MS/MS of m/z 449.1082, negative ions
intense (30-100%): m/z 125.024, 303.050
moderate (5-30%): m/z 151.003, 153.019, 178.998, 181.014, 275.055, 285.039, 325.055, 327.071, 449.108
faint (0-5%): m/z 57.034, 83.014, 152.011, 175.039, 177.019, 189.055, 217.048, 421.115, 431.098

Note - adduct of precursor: [M-H]-. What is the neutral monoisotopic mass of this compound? 450.1162. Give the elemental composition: C21H22O11. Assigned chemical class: Flavonoids / Flavonoid glycosides. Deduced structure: CC1OC(Oc2cc(O)c3c(c2)OC(c2ccc(O)c(O)c2)C(O)C3=O)C(O)C(O)C1O. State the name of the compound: Taxifolin 7-O-rhamnoside. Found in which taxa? Hypericum japonicum. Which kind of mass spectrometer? Orbitrap ID-X. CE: NCE 15/20/30/60 merged.
